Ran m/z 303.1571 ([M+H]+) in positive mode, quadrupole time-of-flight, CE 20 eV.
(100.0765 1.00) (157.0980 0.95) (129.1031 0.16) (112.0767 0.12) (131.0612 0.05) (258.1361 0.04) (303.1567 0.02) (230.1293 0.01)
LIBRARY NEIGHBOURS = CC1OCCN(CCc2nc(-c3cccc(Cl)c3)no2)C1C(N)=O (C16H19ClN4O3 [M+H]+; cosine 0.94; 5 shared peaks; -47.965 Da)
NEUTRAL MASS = 302.1491
FORMULA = C14H18N6O2
PRECURSOR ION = C14H19N6O2+
FRAGMENTS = 258.1361 C13H16N5O+, 157.0980 C7H13N2O2+, 129.1031 C6H13N2O+, 112.0767 C6H10NO+, 100.0765 C5H10NO+
NEUTRAL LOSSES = CH3NO (formamide (or NH3 + CO)) to 258.1361
SMILES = CC1OCCN(Cc2nnnn2-c2ccccc2)C1C(N)=O
NAME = (2R,3S)-2-methyl-4-[(1-phenyl-1H-1,2,3,4-tetrazol-5-yl)methyl]morpholine-3-carboxamide
